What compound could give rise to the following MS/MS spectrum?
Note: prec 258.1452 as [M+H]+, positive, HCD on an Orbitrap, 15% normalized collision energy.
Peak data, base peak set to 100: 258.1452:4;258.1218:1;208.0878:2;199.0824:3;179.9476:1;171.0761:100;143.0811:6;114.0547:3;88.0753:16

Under [M+H]+, neutral M equals 258.1452 - 1.0073 = 257.1379 Da.
Candidates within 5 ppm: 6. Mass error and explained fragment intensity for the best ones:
C11H19N3O4 +1.4 ppm, 95%
C9H21F2N3OS +2.3 ppm, 89%
C8H20FN3O5 -3.0 ppm, 12%
C6H20ClN7O2 +4.8 ppm, 15%
The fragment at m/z 143.0811 argues against C9H21F2N3OS, since only C11H19N3O4 gives a fit, namely C6H11N2O2+.
The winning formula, C11H19N3O4, shows a +1.4 ppm deviation and RDBE 4.
MS2 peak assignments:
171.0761 C7H11N2O3+, loss of morpholine (C4H9NO)
143.0811 C6H11N2O2+, loss of C5H9NO2
88.0753 C4H10NO+, loss of C7H10N2O3
What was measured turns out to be O=C(CNC(=O)N1CCOCC1)N1CCOCC1, i.e. C11H19N3O4.
